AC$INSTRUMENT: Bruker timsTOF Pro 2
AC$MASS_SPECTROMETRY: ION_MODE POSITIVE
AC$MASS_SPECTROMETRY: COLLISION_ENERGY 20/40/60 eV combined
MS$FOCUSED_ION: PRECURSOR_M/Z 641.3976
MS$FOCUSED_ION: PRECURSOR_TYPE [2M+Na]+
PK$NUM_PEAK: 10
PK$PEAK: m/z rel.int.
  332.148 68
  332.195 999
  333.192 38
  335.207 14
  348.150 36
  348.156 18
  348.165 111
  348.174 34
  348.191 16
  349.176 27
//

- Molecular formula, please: C16H27N3O3
